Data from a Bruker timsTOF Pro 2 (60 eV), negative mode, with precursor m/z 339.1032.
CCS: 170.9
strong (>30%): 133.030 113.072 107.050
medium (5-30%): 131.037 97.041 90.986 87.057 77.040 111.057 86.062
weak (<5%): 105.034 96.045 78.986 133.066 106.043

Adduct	[M-H]-
Formula	C15H20N2O5S
Groups	amide, phenol, benzene ring
Smiles	CC(NC(=O)Cc1ccccc1O)C(=O)N1CCS(=O)(=O)CC1
